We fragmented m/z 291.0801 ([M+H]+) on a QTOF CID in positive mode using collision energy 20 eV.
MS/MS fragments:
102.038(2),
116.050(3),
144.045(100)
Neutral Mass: 290.0725
Formula: C14H14N2O3S
Smiles: O=C(NC1(C(=O)O)CCSC1)c1cccc2cc[nH]c12
